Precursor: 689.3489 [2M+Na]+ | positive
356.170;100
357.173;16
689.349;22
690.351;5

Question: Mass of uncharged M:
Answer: 333.1801
Question: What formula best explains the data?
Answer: C16H23N5O3
Question: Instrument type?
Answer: Bruker timsTOF Pro 2
Question: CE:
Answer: 20 eV
Question: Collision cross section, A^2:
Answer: 260.7
